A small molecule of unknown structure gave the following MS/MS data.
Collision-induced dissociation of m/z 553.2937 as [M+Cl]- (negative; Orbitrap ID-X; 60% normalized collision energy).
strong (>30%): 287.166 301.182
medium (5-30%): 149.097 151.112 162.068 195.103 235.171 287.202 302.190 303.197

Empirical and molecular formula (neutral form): C30H46O7
What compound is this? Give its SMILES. CC(CC(=O)CC(C)C1CC(O)C2(C)C3=C(C(=O)CC12C)C1(C)CCC(O)C(C)(C)C1CC3O)C(=O)O
What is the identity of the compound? Ganoderic Acid C2
Occurs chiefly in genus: Ganoderma
